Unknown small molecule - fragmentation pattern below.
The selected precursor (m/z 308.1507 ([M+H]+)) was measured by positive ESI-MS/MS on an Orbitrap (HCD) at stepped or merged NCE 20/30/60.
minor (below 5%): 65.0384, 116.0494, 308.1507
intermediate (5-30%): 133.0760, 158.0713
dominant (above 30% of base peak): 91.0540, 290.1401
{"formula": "C17H17N5O", "smiles": "Nc1nc(NCc2ccccc2)nc(-c2ccccc2CO)n1", "name": "Ogerin"}
